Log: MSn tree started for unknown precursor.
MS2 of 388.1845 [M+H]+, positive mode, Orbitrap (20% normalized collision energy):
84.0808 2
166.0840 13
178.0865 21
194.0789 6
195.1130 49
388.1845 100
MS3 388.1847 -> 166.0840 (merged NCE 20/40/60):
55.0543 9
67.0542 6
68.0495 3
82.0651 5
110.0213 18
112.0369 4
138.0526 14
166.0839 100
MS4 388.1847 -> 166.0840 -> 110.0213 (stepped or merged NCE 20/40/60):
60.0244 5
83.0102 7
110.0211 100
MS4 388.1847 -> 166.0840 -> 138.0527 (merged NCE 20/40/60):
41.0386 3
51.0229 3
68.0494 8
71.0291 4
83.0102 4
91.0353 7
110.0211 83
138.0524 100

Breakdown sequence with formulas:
C18H25F3N3O3+ -(C11H14N2O3)-> C7H11F3N+ -(C4H8)-> C3H3F3N+
C18H25F3N3O3+ -(C11H14N2O3)-> C7H11F3N+ -(C2H4)-> C5H7F3N+
Give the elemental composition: C18H24F3N3O3
Report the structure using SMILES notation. O=C(NC1CCN(C(=O)c2ccco2)CC1)C1CCCN(CC(F)(F)F)C1
